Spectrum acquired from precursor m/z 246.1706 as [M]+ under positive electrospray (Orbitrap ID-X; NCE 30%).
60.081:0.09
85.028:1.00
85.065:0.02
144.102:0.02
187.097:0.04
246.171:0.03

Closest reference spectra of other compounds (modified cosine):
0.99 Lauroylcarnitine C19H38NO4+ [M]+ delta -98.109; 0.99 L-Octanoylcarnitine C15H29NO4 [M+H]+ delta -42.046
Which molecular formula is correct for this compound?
C12H24NO4+
Label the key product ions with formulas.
187.097 C9H15O4+, 85.028 C4H5O2+, 60.081 C3H10N+
List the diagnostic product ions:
85.028 = acylcarnitine marker; 60.081 = protonated trimethylamine
What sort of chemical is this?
Fatty acid esters
In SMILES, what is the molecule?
CCCCC(=O)OC(CC(=O)O)C[N+](C)(C)C
Name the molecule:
Valerylcarnitine
